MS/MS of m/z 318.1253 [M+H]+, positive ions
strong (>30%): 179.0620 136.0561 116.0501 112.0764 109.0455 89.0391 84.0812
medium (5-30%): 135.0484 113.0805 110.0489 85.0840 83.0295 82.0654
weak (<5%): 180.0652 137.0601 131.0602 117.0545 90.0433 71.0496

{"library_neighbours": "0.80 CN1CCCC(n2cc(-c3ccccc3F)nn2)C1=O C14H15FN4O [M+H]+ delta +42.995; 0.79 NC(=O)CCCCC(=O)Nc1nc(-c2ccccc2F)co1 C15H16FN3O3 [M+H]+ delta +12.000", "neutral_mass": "317.1176", "candidate_formulas": "C16H16FN3O3 (+1.4 ppm), C12H15N9S (+2.9 ppm), C14H21FNO4P (-3.8 ppm), C11H22F2NO5P (-7.4 ppm); 51 CHNOPSFCl formulas within 10 ppm", "formula": "C16H16FN3O3", "smiles": "CN1C(=O)CCCC1C(=O)Nc1nc(-c2ccccc2F)co1", "name": "N-[4-(2-fluorophenyl)-1,3-oxazol-2-yl]-1-methyl-6-oxopiperidine-2-carboxamide", "instrument": "Bruker timsTOF Pro 2", "collision_energy": "60 eV", "ccs": "176.0"}
